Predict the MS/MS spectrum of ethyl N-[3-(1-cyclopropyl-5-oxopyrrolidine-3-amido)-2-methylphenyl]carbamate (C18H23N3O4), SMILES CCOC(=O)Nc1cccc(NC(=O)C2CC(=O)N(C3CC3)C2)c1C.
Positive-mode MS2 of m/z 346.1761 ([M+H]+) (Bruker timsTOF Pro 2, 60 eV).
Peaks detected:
[70.0652] 100 "C4H8N+" / [104.0495] 43 "C7H6N+" / [106.0652] 39 "C7H8N+" / [147.0567] 34 "C8H7N2O+" / [149.0716] 28 "C8H9N2O+" / [146.0598] 27 "C9H8NO+" / [132.0436] 27 / [77.0387] 25 "C6H5+" / [187.0866] 24 "C11H11N2O+" / [161.0725] 24 "C9H9N2O+" / [175.0512] 23 "C9H7N2O2+" / [144.0814] 20 "C10H10N+" / [94.0655] 18 "C6H8N+" / [79.0541] 17 "C6H7+" / [172.0757] 16 "C11H10NO+" / [185.0718] 14 "C11H9N2O+"
